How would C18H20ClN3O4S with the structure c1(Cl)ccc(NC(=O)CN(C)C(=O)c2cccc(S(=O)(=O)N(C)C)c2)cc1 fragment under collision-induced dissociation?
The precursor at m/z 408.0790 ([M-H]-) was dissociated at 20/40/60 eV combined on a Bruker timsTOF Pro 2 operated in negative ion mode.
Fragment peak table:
108.013; 12
126.012; 13
146.061; 6
177.997; 6
193.020; 6
196.007; 18
208.004; 8
209.014; 8
223.028; 7
240.058; 10
255.081; 19
408.079; 100
CCS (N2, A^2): 190.2
